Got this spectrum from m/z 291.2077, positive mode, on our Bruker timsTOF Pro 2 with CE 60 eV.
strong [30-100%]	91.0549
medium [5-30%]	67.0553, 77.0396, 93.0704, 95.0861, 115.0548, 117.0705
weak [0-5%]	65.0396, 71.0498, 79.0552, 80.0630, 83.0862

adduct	[M+H]+
precursor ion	C17H27N2O2+
diagnostic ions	91.0549 = benzyl/tropylium; 77.0396 = phenyl
formula	C17H26N2O2
rdbe	6
smiles	O1CCC(CNC(=O)NCCCc2ccccc2)CC1C
